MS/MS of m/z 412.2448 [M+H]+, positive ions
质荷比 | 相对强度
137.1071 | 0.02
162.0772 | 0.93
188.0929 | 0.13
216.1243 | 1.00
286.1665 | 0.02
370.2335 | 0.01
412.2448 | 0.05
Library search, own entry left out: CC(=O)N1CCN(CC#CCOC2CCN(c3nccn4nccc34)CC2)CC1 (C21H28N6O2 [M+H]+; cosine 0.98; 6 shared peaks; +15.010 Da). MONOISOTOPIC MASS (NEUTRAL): 411.2383. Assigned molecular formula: C21H29N7O2. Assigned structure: CC(=O)N1CCN(CC#CCOC2CCN(c3ncnc4c3ncn4C)CC2)CC1. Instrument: Orbitrap ID-X. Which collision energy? NCE 45%.
